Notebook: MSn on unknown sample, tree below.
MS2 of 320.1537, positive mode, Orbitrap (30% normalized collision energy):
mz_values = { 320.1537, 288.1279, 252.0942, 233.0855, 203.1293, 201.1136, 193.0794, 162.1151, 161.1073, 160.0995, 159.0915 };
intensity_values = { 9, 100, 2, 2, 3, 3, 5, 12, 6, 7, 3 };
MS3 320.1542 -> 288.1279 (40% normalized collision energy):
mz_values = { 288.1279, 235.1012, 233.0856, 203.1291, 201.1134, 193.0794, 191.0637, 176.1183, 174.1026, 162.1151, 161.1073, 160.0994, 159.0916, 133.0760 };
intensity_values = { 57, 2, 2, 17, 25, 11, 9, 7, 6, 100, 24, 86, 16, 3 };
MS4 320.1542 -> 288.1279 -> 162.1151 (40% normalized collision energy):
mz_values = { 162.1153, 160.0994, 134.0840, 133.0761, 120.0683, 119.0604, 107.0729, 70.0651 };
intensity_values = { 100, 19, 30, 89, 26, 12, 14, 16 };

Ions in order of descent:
C15H22N5OS+ -(CH4O)-> C14H18N5S+ -(C4H4N3S)-> C10H14N2+
Adduct: [M+H]+
Formula: C15H21N5OS
Smiles: c1(CNc2nc(C(C)OC)ns2)ccnc(N2CCCC2)c1
